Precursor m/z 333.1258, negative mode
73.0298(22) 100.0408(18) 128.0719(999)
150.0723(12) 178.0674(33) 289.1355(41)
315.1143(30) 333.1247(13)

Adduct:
[M-H]-
Computed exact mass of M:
334.1329
Possible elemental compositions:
C9H21ClF2N6O3 (-0.3 ppm), C17H19FN2O4 (+0.6 ppm), C10H25ClFN4O3P (-1.8 ppm), C16H22F3O2P (+6.4 ppm); 63 CHNOPSFCl formulas within 10 ppm
Give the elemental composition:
C17H19FN2O4
Which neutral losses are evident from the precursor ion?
CO2 (carbon dioxide) to 289.1355
Total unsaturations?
9
Resolved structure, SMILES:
CC(C(=O)O)N(C(=O)C1CCN(c2ccc(F)cc2)C1=O)C1CC1
MS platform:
Bruker timsTOF Pro 2
Energy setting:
20/40/60 eV combined
Collision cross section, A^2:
192.9
